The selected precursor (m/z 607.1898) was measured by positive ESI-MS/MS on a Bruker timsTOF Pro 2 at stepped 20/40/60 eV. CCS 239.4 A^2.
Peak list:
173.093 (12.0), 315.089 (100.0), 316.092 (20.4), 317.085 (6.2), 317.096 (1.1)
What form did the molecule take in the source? [2M+Na]+. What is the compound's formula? C13H16N4O2S. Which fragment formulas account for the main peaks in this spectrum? 315.089 C13H16N4NaO2S+.
